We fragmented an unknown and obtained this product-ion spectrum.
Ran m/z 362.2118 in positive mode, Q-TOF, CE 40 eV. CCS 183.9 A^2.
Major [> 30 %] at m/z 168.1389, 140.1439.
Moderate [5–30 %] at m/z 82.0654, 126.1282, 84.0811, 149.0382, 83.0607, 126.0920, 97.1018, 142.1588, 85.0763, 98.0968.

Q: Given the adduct [M+H]+, what is the neutral mass? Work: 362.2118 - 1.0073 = 361.2045 Da.
Entry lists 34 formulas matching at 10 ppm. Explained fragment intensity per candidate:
C14H25F2N7O2 +2.1 ppm, 97%
C16H31N3O4S +2.8 ppm, 97%
C17H24FN7O +5.2 ppm, 97%
Same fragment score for C16H31N3O4S and C14H25F2N7O2; reported formula C16H31N3O4S (error +2.8 ppm, RDBE 3).
Fragment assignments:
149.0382 C4H9N2O2S+, loss of C12H23NO2
142.1588 C9H20N+, loss of C7H12N2O4S
140.1439 C9H18N+, loss of C7H14N2O4S
126.1282 C8H16N+, loss of C8H16N2O4S
126.0920 C7H12NO+, loss of C9H20N2O3S
97.1018 C7H13+, loss of C9H19N3O4S
84.0811 C5H10N+, loss of C11H22N2O4S; tetrahydropyridinium (piperidine type)
83.0607 C4H7N2+, loss of C12H25NO4S
82.0654 C5H8N+, loss of C11H24N2O4S
Fragment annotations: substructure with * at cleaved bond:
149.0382 *N1CCN(S(*)(=O)=O)CC1
142.1588 *N1CCC(C(C)(C)C)CC1
140.1439 *N1CCC(C(C)(C)C)CC1
84.0811 *C1CCN(*)CC1
Everything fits N1(S(=O)(=O)N2CCN(C(=O)OCC)CC2)CCC(C(C)(C)C)CC1, a C16H31N3O4S molecule.
